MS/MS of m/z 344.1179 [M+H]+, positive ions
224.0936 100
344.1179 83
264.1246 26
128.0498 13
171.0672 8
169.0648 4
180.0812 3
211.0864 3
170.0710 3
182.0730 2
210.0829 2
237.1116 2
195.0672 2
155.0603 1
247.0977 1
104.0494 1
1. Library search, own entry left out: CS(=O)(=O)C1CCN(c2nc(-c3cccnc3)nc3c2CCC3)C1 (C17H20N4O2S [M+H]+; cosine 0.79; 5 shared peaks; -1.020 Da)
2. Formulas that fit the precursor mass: C16H17N5O2S (+1.0 ppm), C10H19ClF5N3O2 (+5.9 ppm), C15H22Cl2F3N (+7.2 ppm), C16H14FN5O3 (+7.4 ppm), C14H16F3N5S (+8.1 ppm); 70 CHNOPSFCl formulas within 10 ppm
3. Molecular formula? C16H17N5O2S
4. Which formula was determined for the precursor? C16H18N5O2S+
5. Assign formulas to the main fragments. 264.1246 C15H14N5+; 224.0936 C12H10N5+; 171.0672 C9H7N4+
6. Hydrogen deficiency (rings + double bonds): 11
7. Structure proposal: CS(=O)(=O)C1CCN(c2cc(-c3ccccc3)nc3ncnn23)C1
8. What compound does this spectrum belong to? 3-methanesulfonyl-1-{5-phenyl-[1,2,4]triazolo[1,5-a]pyrimidin-7-yl}pyrrolidine
9. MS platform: Bruker timsTOF Pro 2
10. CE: stepped 20/40/60 eV
11. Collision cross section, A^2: 180.4
